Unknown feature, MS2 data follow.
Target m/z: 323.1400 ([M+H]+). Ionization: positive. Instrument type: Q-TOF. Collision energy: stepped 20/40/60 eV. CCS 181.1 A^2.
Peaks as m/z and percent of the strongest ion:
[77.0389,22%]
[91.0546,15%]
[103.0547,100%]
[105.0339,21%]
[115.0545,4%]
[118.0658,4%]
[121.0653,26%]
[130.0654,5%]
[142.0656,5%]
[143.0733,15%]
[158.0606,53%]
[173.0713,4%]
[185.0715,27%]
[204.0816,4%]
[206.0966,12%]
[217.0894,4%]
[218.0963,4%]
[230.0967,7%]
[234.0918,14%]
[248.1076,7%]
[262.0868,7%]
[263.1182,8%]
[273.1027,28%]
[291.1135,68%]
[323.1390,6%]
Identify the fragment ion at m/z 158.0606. C10H8NO+
Which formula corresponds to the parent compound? C19H18N2O3
What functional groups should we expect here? amide, methoxy, benzene ring
Compound: (2R)-2-methoxy-2-phenyl-N-[(5-phenyl-1,3-oxazol-2-yl)methyl]acetamide
Resolved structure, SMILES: COC(C(=O)NCc1ncc(-c2ccccc2)o1)c1ccccc1
